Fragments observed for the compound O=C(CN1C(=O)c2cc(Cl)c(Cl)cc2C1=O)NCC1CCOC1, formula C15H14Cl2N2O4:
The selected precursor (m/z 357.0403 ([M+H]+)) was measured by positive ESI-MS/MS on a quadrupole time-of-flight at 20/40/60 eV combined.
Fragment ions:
strong (>30%): 227.9620 [C9H4Cl2NO2+] 357.0412 [C15H15Cl2N2O4+]
medium (5-30%): 85.0647 [C5H9O+] 144.9608 [C6H3Cl2+] 172.9566 [C7H3Cl2O+] 200.9511 [C8H3Cl2O2+]
weak (<5%): 102.0916 [C5H12NO+] 255.9559 [C10H4Cl2NO3+]
Ion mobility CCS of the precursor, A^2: 179.9
